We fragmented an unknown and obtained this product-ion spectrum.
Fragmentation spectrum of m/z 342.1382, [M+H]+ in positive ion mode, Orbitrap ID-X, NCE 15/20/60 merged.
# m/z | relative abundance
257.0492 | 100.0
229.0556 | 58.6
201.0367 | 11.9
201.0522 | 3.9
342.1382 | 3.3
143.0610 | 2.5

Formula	C17H19N5OS
Groups	amide, thioether, benzene ring, indole, piperidine
Smiles	Cn1c2ccccc2c2nnc(SCC(=O)N3CCCCC3)nc21
